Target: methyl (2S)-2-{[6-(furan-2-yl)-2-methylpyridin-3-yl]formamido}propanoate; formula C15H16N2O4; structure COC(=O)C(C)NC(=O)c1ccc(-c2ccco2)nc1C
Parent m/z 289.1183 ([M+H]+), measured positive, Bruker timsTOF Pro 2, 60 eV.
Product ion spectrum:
158.061 100 C10H8NO+
130.066 95 C9H8N+
103.055 86
131.050 41
77.039 34 C6H5+
186.055 13 C11H8NO2+
157.053 10 C10H7NO+
129.058 8 C9H7N+
128.050 8 C9H6N+
102.047 8
117.058 7 C8H7N+
140.050 4 C10H6N+
89.039 3
118.041 3
CCS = 168.0
